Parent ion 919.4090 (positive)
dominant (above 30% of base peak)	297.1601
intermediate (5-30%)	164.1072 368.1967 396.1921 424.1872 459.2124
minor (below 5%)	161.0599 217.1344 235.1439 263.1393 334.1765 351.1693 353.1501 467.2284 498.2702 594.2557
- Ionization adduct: [M+H]+
- Proposed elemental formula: C46H58N6O14
- Rings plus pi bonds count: 21
- Biosynthesis-based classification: Amino acids and Peptides; Oligopeptides
- Structure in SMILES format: COc1ccc(CC2C(=O)NC(C)C(=O)N(C)C3Cc4ccc(cc4)Oc4cc(ccc4OC4OC(CO)C(O)C(O)C4O)CC(C(=O)NC(C)C(=O)NC(C)C(=O)N2C)N(C)C3=O)cc1
- Best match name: RA-XII
- Family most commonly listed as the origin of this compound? Rubiaceae
- Instrument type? Orbitrap ID-X
- Energy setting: 30% (normalized)
